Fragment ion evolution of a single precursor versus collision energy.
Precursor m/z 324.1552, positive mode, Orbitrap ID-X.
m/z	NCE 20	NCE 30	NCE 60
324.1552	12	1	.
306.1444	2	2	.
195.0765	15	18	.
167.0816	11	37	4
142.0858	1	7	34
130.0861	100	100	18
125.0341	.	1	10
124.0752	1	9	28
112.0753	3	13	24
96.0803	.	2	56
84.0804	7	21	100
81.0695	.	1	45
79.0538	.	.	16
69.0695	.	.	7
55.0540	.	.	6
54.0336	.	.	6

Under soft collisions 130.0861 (C6H12NO2+) leads; under hard collisions 84.0804 (C5H10N+) leads.
adduct: [M+H]+
fragments: 195.0765 C9H11N2O3+, 167.0816 C8H11N2O2+, 142.0858 C7H12NO2+, 130.0861 C6H12NO2+, 124.0752 C7H10NO+, 112.0753 C6H10NO+, 96.0803 C6H10N+, 84.0804 C5H10N+
formula: C15H21N3O5
smiles: CC1(C(=O)O)CCN(C(=O)C2CCC3(CC2)NC(=O)NC3=O)C1
